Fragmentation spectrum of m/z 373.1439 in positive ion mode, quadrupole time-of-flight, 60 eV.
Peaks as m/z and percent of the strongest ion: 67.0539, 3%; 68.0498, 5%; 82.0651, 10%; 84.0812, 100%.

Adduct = [M+H]+
Formula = C16H24N2O6S
Smiles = COC(=O)c1coc(S(=O)(=O)NC2CCN(C(=O)CC(C)C)CC2)c1
